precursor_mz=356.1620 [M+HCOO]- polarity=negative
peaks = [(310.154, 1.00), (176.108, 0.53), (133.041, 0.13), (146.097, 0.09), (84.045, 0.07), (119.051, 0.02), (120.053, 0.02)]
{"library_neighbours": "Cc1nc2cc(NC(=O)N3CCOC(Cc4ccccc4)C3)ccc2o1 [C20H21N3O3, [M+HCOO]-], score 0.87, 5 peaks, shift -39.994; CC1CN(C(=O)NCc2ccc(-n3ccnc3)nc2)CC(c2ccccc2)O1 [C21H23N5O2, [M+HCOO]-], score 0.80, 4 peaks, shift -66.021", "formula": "C18H21N3O2", "fragments": "310.154 C18H20N3O2-, 176.108 C11H14NO-, 146.097 C10H12N-, 133.041 C7H5N2O-, 84.045 C4H6NO-", "neutral_losses": "CH2O2 (formic acid from the adduct) to 310.154", "smiles": "O=C(NCc1cccnc1)N1CCOC(Cc2ccccc2)C1", "name": "2-benzyl-N-[(pyridin-3-yl)methyl]morpholine-4-carboxamide", "instrument": "Bruker timsTOF Pro 2", "collision_energy": "20 eV", "ccs": "200.1"}
